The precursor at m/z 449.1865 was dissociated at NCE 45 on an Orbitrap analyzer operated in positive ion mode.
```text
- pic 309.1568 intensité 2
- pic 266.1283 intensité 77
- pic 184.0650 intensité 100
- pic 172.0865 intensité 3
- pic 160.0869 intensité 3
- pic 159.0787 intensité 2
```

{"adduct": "[M+H]+", "formula": "C22H24N8OS", "fragments": "266.1283 C16H16N3O+; 184.0650 C6H10N5S+; 172.0865 C10H10N3+", "rdbe": "15", "smiles": "CN(C)c1nc(N)nc(CSc2nnc(CCc3ccccc3O)n2-c2ccccc2)n1"}
